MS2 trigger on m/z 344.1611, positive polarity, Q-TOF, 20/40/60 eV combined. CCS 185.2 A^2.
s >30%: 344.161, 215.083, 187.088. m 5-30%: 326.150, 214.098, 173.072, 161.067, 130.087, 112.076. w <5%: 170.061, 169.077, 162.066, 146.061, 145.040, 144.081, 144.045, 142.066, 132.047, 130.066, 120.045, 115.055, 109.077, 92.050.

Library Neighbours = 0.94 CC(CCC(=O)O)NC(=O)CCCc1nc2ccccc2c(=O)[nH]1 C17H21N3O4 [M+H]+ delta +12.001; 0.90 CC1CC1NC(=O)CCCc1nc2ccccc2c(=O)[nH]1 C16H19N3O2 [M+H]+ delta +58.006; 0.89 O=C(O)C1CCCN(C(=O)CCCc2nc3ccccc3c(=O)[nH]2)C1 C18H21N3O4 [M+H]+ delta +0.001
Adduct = [M+H]+
Formula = C18H21N3O4
Precursor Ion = C18H22N3O4+
Fragments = 326.150 C18H20N3O3+; 215.083 C12H11N2O2+; 214.098 C12H12N3O+; 187.088 C11H11N2O+; 173.072 C10H9N2O+; 130.087 C6H12NO2+; 120.045 C7H6NO+; 112.076 C6H10NO+
Name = (1S,3R)-3-[4-(4-oxo-3,4-dihydroquinazolin-2-yl)butanamido]cyclopentane-1-carboxylic acid
Smiles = O=C(CCCc1nc2ccccc2c(=O)[nH]1)NC1CCC(C(=O)O)C1
